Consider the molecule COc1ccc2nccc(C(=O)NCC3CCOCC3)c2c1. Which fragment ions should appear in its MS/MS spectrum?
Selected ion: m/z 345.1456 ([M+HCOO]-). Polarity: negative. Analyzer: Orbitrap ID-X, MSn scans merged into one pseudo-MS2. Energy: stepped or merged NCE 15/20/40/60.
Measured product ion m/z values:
  44.998 <312>
  128.051 <630> [C9H6N-]
  130.066 <121> [C9H8N-]
  142.030 <38> [C9H4NO-]
  143.038 <387> [C9H5NO-]
  158.061 <762> [C10H8NO-]
  299.140 <1000> [C17H19N2O3-]
